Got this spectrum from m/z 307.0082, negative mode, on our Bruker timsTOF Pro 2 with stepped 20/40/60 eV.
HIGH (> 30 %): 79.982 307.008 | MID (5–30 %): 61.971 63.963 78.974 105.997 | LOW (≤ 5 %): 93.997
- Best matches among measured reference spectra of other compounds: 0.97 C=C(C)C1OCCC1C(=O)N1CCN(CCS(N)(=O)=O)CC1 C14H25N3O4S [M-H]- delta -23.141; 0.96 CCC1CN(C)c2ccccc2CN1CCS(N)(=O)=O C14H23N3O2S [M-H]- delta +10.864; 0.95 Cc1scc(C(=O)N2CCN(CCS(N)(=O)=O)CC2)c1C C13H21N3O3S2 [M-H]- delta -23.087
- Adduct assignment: [M-H]-
- Which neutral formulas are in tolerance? C11H14Cl2N2O2S (+0.6 ppm), C12H3F3N4O3 (-0.8 ppm), C9H19Cl2O3PS (-4.8 ppm), C10H9FO10 (-8.1 ppm); 81 CHNOPSFCl formulas within 10 ppm
- Empirical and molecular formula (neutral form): C11H14Cl2N2O2S
- What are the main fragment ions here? 105.997 C2H4NO2S-, 79.982 H2NO2S-, 78.974 HNO2S-, 63.963 O2S-, 61.971 NOS-
- Compound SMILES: NS(=O)(=O)CCN1CCc2cc(Cl)cc(Cl)c2C1
